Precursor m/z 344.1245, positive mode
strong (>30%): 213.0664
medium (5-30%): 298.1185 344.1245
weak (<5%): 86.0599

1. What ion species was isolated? [M+H]+
2. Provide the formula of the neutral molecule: C17H17N3O5
3. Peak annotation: 298.1185 C16H16N3O3+; 213.0664 C12H9N2O2+; 86.0599 C4H8NO+
4. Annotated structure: O=C(O)C1CN(C(=O)c2ccc(-c3nc(C4CC4)no3)cc2)CCO1
5. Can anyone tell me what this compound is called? 4-[4-(3-cyclopropyl-1,2,4-oxadiazol-5-yl)benzoyl]morpholine-2-carboxylic acid
6. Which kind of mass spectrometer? Bruker timsTOF Pro 2
7. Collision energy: 20 eV
8. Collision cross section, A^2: 186.7
